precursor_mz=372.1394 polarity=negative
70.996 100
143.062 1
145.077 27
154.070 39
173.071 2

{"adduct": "[M-H]-", "neutral_mass": "373.1460", "formula": "C19H23N3O3S", "smiles": "Cc1nc(C(C)(C)C)sc1C(=O)NCc1cccc(N2CCOC2=O)c1", "instrument": "Bruker timsTOF Pro 2", "collision_energy": "40 eV", "ccs": "198.4"}
